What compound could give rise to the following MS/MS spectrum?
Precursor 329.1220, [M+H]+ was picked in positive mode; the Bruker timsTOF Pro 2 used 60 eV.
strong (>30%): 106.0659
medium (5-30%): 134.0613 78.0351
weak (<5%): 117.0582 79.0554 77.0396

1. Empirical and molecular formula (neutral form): C17H14F2N4O
2. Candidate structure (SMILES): c1ccc(CCC(=O)Nc2cc(-c3cccc(F)c3F)n[nH]2)nc1
